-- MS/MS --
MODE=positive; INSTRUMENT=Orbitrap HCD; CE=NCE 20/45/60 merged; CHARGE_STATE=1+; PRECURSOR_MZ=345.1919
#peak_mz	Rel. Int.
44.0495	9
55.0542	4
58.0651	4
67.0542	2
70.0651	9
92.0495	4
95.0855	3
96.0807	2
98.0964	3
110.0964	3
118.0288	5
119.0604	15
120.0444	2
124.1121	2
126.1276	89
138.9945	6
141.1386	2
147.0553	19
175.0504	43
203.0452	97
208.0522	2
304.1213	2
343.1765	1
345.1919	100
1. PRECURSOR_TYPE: [M+H]+
2. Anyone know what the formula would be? C18H24N4O3
3. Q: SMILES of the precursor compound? CN1CCC(CCNC(=O)c2ccc3c(c2)NC(=O)CNC3=O)CC1
